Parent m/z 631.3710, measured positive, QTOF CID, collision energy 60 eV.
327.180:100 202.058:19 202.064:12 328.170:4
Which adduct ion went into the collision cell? [2M+Na]+. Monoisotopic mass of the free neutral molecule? 304.1899. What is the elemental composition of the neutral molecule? C16H24N4O2. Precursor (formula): C32H48N8NaO4+. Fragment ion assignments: 327.180 C16H24N4NaO2+. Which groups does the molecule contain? amide; lactam; pyrazole. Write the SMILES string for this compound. C(=O)(Nc1cc(C)n[nH]1)C1CC(=O)N(C2CCCCCC2)C1. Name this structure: 1-cycloheptyl-N-(3-methyl-1H-pyrazol-5-yl)-5-oxopyrrolidine-3-carboxamide.
